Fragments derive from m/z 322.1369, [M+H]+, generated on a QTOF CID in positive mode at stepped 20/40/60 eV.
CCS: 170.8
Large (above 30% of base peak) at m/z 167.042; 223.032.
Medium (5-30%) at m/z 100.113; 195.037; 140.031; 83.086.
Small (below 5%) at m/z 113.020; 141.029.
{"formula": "C16H17F2N3O2", "smiles": "CC1(C)CCCN1C(=O)Cn1c(=O)cnc2cc(F)c(F)cc21"}
